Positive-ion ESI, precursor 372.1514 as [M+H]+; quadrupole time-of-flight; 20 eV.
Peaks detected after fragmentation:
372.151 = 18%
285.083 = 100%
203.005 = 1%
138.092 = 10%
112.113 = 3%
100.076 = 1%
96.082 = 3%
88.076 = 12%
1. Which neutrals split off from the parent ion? C4H9NO (morpholine) to 285.083
2. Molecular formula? C17H26ClN3O2S
3. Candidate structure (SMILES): CCC1(N2CCOCC2)CCN(C(=O)Nc2c(C)csc2Cl)CC1
